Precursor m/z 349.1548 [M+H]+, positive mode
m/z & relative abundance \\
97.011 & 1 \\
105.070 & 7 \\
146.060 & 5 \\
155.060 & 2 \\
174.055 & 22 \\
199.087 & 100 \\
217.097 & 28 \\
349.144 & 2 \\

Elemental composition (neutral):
C21H20N2O3
Present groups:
ester; amide; benzene ring; pyridine
Compound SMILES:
Cc1ccc(CC(=O)OCCNC(=O)c2ccc3ccccc3n2)cc1
Identify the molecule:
2-[(2-quinolinylcarbonyl)amino]ethyl (4-methylphenyl)acetate
Which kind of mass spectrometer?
Orbitrap ID-X
Collision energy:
NCE 30
